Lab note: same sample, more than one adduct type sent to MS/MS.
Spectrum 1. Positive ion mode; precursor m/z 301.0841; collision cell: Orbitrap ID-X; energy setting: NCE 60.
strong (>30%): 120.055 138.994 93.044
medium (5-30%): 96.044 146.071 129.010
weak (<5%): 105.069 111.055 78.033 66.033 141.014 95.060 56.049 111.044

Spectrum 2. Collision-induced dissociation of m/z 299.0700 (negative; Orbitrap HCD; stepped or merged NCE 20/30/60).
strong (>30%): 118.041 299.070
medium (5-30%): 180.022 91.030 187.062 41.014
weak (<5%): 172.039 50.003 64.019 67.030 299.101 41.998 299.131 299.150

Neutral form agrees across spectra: 300.0768 from 301.0841 as [M+H]+; 300.0773 from 299.0700 as [M-H]-.
- What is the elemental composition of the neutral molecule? C15H13ClN4O
- Which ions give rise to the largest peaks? from the [M+H]+ precursor, 146.071 C8H8N3+, 138.994 C7H4ClO+, 120.055 C6H6N3+
- Structure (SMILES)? O=C(NC(C)c1nnc2ccccn12)c1ccc(Cl)cc1
